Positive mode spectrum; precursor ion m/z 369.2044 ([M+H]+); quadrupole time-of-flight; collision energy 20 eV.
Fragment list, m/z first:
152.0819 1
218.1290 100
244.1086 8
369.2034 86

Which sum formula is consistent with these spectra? C19H24N6O2. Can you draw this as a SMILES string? Cc1ccc2oc(N3CCN(C(=O)NCCc4cnn(C)c4)CC3)nc2c1.
